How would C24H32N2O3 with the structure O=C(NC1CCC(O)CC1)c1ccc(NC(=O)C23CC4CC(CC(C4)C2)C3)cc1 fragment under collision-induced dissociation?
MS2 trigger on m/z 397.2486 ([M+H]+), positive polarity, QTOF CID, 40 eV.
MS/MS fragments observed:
strong (>30%): 282.149 299.176 397.250
medium (5-30%): 135.118 256.170
weak (<5%): 81.070 121.029 138.055 379.237
Collision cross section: 217.0
